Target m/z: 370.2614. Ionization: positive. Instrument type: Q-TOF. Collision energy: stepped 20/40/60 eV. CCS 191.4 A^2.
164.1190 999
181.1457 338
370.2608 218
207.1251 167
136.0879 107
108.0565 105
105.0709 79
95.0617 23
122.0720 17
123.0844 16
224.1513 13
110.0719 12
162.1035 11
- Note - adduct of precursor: [M+H]+
- MONOISOTOPIC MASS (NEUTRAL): 369.2529
- Which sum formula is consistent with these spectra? C21H31N5O
- Structure, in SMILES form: Cc1ccccc1CC(C)(C)NC(=O)NC1CCCN(c2cnn(C)c2)C1
